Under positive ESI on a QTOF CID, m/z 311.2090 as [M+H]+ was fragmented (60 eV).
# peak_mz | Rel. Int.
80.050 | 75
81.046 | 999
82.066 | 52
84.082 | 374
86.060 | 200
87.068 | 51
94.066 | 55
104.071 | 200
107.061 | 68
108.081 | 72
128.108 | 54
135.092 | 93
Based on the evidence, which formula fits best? C15H26N4O3
Q: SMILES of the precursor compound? CN(C)C(=O)COCC1CN(Cc2cc[nH]n2)CC(C)(C)O1
Library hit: 2-({6,6-dimethyl-4-[(1H-pyrazol-3-yl)methyl]morpholin-2-yl}methoxy)-N,N-dimethylacetamide
